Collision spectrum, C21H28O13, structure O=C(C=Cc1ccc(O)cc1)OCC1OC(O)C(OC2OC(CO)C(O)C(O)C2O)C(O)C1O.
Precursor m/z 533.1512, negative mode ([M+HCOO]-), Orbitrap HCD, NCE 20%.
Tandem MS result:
325.091   100; 113.025   42 = C5H5O3-; 265.071   41 = C13H13O6-;
161.046   27 = C6H9O5-; 235.060   24 = C12H11O5-; 71.014   6 = C3H3O2-;
205.051   6 = C11H9O4-; 89.025   5 = C3H5O3-
